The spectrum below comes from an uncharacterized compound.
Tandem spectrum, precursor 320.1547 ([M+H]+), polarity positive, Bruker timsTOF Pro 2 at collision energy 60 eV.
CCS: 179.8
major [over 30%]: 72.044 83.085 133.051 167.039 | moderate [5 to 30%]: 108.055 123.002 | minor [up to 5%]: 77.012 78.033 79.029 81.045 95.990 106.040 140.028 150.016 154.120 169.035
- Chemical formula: C15H21N5OS
- Tentative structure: C(CSc1ncnc2c1cnn2C)C(=O)NC1CCCCC1
- Name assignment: N-cyclohexyl-3-({1-methyl-1H-pyrazolo[3,4-d]pyrimidin-4-yl}sulfanyl)propanamide
